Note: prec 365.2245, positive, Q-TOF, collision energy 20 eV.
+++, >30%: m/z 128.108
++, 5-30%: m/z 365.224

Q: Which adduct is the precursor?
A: [M+H]+
Q: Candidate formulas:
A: C20H29FN2O3 (+2.8 ppm), C15H30ClFN6O (+5.1 ppm), C13H26F2N8O2 (+7.0 ppm); 34 CHNOPSFCl formulas within 10 ppm
Q: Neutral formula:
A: C20H29FN2O3
Q: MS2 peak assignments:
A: 128.108 C7H14NO+
Q: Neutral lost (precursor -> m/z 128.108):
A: C13H16FNO2
Q: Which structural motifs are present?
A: amide, methoxy, tertiary amine, benzene ring, piperidine, morpholine, aryl fluoride
Q: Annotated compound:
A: 1-[4-(2-fluoro-3-methoxyphenyl)piperidin-1-yl]-2-methyl-2-(morpholin-4-yl)propan-1-one
Q: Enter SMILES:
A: COc1cccc(C2CCN(C(=O)C(C)(C)N3CCOCC3)CC2)c1F
